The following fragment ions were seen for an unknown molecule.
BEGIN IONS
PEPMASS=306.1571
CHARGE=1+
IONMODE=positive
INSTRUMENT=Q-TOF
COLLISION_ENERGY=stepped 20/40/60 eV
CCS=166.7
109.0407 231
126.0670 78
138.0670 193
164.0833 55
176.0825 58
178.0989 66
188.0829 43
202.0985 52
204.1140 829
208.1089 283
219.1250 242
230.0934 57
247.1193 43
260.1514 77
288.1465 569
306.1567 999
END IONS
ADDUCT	[M+H]+
FRAGMENTS	288.1465 C14H18N5O2+; 260.1514 C13H18N5O+; 208.1089 C10H14N3O2+; 204.1140 C11H14N3O+; 178.0989 C9H12N3O+; 138.0670 C6H8N3O+; 126.0670 C5H8N3O+; 109.0407 C5H5N2O+
NEUTRAL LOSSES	H2O (water) to 288.1465
FORMULA	C14H19N5O3
RDBE	8
GROUPS	alcohol, methoxy, aniline nitrogen, piperidine, pyrimidine
NAME	1-(4-methoxypyrimidin-2-yl)-3-[(3-methyl-1,2,4-oxadiazol-5-yl)methyl]piperidin-3-ol
SMILES	COc1ccnc(N2CCCC(O)(Cc3nc(C)no3)C2)n1
